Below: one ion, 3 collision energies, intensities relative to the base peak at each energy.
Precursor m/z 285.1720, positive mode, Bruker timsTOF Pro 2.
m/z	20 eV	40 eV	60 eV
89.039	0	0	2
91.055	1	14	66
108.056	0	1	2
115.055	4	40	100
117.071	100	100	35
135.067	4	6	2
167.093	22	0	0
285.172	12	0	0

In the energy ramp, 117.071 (C9H9+) starts as the base peak and 115.055 (C9H7+) ends as it.
1. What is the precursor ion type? [M+H]+
2. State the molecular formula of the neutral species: C16H20N4O
3. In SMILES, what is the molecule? COC1CC(c2ncn[nH]2)N(CC=Cc2ccccc2)C1
